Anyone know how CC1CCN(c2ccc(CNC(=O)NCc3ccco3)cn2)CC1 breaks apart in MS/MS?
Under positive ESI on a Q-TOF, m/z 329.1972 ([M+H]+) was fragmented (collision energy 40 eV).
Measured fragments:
150.067 0.02
162.067 0.19
177.140 0.03
188.082 0.03
189.139 0.32
206.166 0.07
230.129 0.17
232.145 1.00
329.197 0.03
